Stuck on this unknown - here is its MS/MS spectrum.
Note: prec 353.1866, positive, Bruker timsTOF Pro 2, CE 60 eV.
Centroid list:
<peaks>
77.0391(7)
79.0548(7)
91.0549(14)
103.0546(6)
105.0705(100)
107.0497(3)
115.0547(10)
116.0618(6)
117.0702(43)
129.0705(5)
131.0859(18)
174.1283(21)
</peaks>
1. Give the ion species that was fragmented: [M+H]+
2. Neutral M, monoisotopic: 352.1787
3. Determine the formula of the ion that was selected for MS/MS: C21H25N2O3+
4. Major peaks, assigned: 174.1283 C12H16N+; 131.0859 C10H11+; 117.0702 C9H9+; 105.0705 C8H9+; 91.0549 C7H7+
5. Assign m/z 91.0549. C7H7+
6. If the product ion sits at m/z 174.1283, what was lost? C9H9NO3
7. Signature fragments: 91.0549 = benzyl/tropylium; 77.0391 = phenyl
8. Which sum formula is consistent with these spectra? C21H24N2O3
9. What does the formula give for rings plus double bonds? 11
10. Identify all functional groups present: carboxylic acid, amide, tertiary amine, benzene ring
11. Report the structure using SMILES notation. CC(C(=O)NCc1ccc(C(=O)O)cc1)N1CCCc2ccccc2C1
